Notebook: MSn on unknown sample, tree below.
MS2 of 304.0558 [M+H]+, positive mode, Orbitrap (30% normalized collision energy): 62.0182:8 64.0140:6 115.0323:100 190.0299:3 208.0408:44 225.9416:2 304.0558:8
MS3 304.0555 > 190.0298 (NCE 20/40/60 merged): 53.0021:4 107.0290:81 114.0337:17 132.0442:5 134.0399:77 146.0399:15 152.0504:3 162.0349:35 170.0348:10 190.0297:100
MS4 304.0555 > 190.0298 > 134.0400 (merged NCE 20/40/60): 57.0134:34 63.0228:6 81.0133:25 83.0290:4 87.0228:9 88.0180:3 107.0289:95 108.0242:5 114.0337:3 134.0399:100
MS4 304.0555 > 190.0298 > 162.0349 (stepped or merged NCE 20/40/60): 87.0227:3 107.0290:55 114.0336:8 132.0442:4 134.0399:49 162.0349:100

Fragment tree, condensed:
C14H11FN3O2S+ -(C4H6N2S)-> C10H5FNO2+ -(C2O2)-> C8H5FN+
C14H11FN3O2S+ -(C4H6N2S)-> C10H5FNO2+ -(CO)-> C9H5FNO+
1. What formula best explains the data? C14H10FN3O2S
2. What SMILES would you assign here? Cc1cnc(NC(=O)c2c[nH]c3c(F)cccc3c2=O)s1
